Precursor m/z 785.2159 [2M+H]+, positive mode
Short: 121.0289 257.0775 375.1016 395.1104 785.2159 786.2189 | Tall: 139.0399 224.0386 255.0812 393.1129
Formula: C18H20N2O6S
Smiles: Cc1oc(CN(C)C(=O)c2ccc(N3CCCS3(=O)=O)cc2)cc1C(=O)O
Instrument: Bruker timsTOF Pro 2
Collision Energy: stepped 20/40/60 eV
Ccs: 263.0
